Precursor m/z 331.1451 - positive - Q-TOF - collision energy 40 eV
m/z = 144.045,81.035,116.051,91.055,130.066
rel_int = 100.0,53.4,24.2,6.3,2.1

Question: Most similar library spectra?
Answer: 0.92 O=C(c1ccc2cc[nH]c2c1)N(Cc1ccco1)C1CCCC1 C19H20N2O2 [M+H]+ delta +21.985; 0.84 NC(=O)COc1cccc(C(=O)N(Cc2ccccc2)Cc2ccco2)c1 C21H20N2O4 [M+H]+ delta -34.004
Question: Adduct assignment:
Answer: [M+H]+
Question: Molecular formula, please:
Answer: C21H18N2O2
Question: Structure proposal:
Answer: O=C(c1ccc2cc[nH]c2c1)N(Cc1ccccc1)Cc1ccco1
